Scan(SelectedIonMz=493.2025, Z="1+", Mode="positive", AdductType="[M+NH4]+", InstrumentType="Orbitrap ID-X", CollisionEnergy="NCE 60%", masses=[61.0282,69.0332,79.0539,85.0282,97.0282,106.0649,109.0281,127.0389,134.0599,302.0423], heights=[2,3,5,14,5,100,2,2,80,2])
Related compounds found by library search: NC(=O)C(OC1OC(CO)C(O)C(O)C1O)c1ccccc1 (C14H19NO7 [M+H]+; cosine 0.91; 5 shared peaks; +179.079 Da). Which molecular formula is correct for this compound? C20H29NO12. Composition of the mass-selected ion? C20H33N2O12+. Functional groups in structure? amide; alcohol; glycoside; benzene ring. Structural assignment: NC(=O)C(OC1OC(COC2OC(CO)C(O)C(O)C2O)C(O)C(O)C1O)c1ccccc1.
